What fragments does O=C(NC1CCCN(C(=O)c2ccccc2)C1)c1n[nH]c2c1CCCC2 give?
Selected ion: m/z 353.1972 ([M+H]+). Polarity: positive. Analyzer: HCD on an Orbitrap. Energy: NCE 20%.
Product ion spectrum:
s [30-100%]	84.0806	188.1070	353.1969
m [5-30%]	105.0335	167.0815	231.1606
w [0-5%]	187.1230	205.1335	232.1442	335.1876
